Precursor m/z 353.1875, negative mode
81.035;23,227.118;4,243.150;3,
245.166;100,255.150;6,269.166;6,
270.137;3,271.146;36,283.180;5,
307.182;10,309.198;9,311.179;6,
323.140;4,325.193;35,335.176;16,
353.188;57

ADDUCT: [M-H]-
FORMULA: C21H26N2O3
SMILES: Cc1ccc(C(=O)N2CC(C)CC(C)C2)cc1NC(=O)c1ccoc1C
INSTRUMENT: Bruker timsTOF Pro 2
COLLISION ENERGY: 40 eV
CCS: 190.5
